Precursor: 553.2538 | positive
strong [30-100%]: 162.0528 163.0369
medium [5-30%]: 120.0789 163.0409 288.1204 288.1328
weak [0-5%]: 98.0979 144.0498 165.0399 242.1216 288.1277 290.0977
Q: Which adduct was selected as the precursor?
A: [2M+Na]+
Q: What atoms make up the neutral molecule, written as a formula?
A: C14H19NO4
Q: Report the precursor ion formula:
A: C28H38N2NaO8+
Q: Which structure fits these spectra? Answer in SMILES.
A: CCc1ccc(C(=O)NC2(C(=O)O)CCCCC2)o1
Q: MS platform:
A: Bruker timsTOF Pro 2
Q: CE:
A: 60 eV
Q: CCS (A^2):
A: 243.2
